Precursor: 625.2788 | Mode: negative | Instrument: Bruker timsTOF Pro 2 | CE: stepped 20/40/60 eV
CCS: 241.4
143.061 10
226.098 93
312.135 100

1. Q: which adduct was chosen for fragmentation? [2M-H]-
2. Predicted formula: C17H19N3O3
3. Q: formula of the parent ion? C34H37N6O6-
4. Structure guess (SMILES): CC(CN(C(=O)c1ccc(-n2cccn2)cc1)C1CC1)C(=O)O
